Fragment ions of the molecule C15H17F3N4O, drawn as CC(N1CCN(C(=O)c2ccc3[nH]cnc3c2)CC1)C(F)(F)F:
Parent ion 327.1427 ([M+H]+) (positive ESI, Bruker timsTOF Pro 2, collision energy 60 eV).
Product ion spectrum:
High (>30%):
117.0452 [C7H5N2+]; 118.0528 [C7H6N2+]; 145.0403 [C8H5N2O+]
Mid (5-30%):
90.0342; 132.0687
Low (<5%):
85.0762 [C4H9N2+]; 92.0495 [C6H6N+]; 131.0608; 145.0761; 147.0557 [C8H7N2O+]; 174.0668 [C9H8N3O+]; 174.1039
